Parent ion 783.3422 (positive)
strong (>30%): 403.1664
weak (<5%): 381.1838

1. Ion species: [2M+Na]+
2. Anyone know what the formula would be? C19H28N2O4S
3. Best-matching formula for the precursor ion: C38H56N4NaO8S2+
4. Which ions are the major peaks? 403.1664 C19H28N2NaO4S+
5. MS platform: Bruker timsTOF Pro 2
6. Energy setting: 40 eV
7. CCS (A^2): 270.0
